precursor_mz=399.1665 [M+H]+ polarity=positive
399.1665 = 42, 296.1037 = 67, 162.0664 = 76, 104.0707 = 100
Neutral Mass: 398.1590
Formula: C20H22N4O5
Rdbe: 12
Class: Phenylpropanoids and polyketides > Depsides and depsidones
Groups: ester; amide; guanidine; benzene ring
Smiles: C(=O)(COC(=O)Cc1ccc(OC(=O)c2ccc(N=C(N)N)cc2)cc1)N(C)C
Name: Camostat Mesilate
Instrument: Orbitrap ID-X
Collision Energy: NCE 20%
